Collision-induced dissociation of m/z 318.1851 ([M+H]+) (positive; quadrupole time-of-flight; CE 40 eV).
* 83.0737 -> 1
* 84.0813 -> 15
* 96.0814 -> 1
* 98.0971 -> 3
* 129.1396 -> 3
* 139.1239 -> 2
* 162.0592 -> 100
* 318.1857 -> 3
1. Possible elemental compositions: C14H27N3O3S (+1.6 ppm), C19H24FNO2 (-4.0 ppm), C11H25F2N3O5 (+5.0 ppm); 20 CHNOPSFCl formulas within 10 ppm
2. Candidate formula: C14H27N3O3S
3. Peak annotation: 162.0592 C6H12NO2S+; 129.1396 C7H17N2+; 84.0813 C5H10N+
4. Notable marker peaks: 84.0813 = tetrahydropyridinium (piperidine type)
5. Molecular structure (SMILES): CNCC1CCCN(C(=O)C2CCCCN2S(C)(=O)=O)C1
